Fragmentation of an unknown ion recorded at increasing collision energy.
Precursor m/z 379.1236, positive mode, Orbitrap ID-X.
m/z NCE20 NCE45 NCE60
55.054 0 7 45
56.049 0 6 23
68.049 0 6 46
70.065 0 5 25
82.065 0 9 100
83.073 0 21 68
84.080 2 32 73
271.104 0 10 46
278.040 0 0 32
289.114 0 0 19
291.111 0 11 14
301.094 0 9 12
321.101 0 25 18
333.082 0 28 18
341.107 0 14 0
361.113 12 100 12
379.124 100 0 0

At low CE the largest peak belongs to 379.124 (C17H17F6N2O+); by high CE, 82.065 (C5H8N+) is largest.
{"adduct": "[M+H]+", "formula": "C17H16F6N2O", "smiles": "OC(c1cc(C(F)(F)F)nc2c(C(F)(F)F)cccc12)C1CCCCN1", "name": "mefloquine"}
